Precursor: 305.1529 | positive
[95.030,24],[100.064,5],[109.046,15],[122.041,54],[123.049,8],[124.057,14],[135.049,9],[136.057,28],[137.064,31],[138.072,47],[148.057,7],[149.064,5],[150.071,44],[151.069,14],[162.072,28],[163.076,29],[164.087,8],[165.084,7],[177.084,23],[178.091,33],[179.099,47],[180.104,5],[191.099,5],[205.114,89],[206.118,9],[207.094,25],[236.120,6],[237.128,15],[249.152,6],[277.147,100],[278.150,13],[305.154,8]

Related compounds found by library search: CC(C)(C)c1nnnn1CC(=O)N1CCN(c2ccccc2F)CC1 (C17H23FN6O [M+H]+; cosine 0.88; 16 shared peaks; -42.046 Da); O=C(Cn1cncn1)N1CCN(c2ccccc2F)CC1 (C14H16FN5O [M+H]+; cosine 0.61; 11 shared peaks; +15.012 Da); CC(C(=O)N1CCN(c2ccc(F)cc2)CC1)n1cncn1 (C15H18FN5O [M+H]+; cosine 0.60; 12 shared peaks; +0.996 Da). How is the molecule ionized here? [M+H]+. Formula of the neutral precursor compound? C14H17FN6O. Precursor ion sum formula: C14H18FN6O+. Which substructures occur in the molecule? amide, aniline nitrogen, benzene ring, piperazine, aryl fluoride. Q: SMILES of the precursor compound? Cc1nnnn1CC(=O)N1CCN(c2ccc(F)cc2)CC1. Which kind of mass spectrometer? Bruker timsTOF Pro 2. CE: 20/40/60 eV combined. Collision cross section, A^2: 165.8.
